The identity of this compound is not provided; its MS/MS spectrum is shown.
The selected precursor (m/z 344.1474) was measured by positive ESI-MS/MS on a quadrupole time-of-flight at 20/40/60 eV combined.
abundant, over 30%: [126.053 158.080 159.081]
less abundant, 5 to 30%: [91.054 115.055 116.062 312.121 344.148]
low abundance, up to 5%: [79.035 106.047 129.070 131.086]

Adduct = [M+H]+
Neutral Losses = CH4O (methanol) to 312.121
Formula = C17H20F3NO3
Smiles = COCC(C)(NC(=O)Cc1coc2cc(C)c(C)cc12)C(F)(F)F
